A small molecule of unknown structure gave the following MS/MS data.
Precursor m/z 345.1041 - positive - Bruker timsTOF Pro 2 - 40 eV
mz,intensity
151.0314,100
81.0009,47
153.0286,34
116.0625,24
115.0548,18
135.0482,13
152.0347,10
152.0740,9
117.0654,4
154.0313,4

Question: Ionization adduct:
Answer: [M+H]+
Question: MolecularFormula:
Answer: C15H21ClN2O3S
Question: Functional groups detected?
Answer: urea; benzene ring; aryl chloride
Question: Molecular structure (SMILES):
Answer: CC(CCS(C)(=O)=O)NC(=O)NC1CCc2cc(Cl)ccc21
